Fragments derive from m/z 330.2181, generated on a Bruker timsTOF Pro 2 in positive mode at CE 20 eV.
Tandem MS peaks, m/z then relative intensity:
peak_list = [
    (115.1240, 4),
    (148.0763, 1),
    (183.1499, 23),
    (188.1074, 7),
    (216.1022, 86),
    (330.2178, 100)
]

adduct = [M+H]+
candidate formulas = C19H27N3O2 (+1.5 ppm), C9H28FN9OS (-4.0 ppm), C18H32ClNO2 (-4.1 ppm), C13H29F2N3O4 (-5.4 ppm), C14H27F4N3O (+5.5 ppm); 19 CHNOPSFCl formulas within 10 ppm
formula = C19H27N3O2
fragments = 216.1022 C13H14NO2+; 188.1074 C12H14NO+; 183.1499 C10H19N2O+; 115.1240 C6H15N2+
groups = amide, lactam, secondary amine, benzene ring, piperazine
smiles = CC1CN(C(=O)CCCN2C(=O)CCc3ccccc32)CC(C)N1
